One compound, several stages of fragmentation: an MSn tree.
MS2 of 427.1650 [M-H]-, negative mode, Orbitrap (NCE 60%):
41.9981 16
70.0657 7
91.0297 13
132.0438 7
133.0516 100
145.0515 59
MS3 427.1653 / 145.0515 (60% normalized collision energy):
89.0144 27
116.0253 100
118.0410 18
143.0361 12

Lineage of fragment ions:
C21H24ClN6O2-, minus C14H19ClN2O2 gives C7H5N4-
Question: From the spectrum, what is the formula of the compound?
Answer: C21H25ClN6O2
Question: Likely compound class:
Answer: Amino acids, peptides, and analogues
Question: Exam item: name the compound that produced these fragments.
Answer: capivasertib
Question: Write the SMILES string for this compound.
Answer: NC1(C(=O)NC(CCO)c2ccc(Cl)cc2)CCN(c2ncnc3[nH]ccc23)CC1
